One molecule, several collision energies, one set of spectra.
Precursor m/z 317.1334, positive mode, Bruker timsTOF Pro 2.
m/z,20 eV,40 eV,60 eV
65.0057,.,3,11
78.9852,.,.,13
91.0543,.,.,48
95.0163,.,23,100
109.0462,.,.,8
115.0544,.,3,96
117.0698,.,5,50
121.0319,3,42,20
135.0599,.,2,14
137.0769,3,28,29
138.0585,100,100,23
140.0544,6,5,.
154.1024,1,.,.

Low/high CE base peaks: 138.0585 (C4H12NO2S+) / 95.0163 (C2H7O2S+).
Adduct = [M+H]+
Fragments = 138.0585 C4H12NO2S+; 137.0769 C9H10F+; 135.0599 C9H8F+; 121.0319 C4H9O2S+; 117.0698 C9H9+; 115.0544 C9H7+; 95.0163 C2H7O2S+; 91.0543 C7H7+
Formula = C14H21FN2O3S
Smiles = Cc1cc(F)ccc1CCNC(=O)NC(C)CS(C)(=O)=O
Name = 1-[2-(4-fluoro-2-methylphenyl)ethyl]-3-(1-methanesulfonylpropan-2-yl)urea
